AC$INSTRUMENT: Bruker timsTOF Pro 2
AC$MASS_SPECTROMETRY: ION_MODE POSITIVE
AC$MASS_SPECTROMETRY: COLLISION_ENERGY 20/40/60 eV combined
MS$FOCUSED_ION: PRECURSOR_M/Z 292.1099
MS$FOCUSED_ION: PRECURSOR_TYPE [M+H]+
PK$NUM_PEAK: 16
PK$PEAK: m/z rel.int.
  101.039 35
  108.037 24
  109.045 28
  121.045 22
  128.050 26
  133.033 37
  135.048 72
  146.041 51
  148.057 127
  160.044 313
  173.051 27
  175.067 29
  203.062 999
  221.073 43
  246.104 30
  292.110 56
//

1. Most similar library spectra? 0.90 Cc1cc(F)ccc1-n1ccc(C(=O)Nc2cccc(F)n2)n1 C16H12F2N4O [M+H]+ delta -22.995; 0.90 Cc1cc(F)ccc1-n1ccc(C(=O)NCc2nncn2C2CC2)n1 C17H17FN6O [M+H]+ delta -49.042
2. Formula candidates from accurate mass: C16H18ClNO2 (+0.1 ppm), C6H16ClF2N7O2 (+1.4 ppm), C14H14FN3O3 (+2.4 ppm), C17H13N3O2 (+6.3 ppm), C8H19ClFN3O5 (+10.0 ppm); 36 CHNOPSFCl formulas within 10 ppm
3. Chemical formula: C14H14FN3O3
4. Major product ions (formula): 203.062 C11H8FN2O+, 160.044 C9H5FN2+, 146.041 C9H5FN+
5. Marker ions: 109.045 = fluorobenzyl
6. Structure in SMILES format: Cc1cc(F)ccc1-n1ccc(C(=O)N(C)CC(=O)O)n1
7. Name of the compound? 2-{1-[1-(4-fluoro-2-methylphenyl)-1H-pyrazol-3-yl]-N-methylformamido}acetic acid
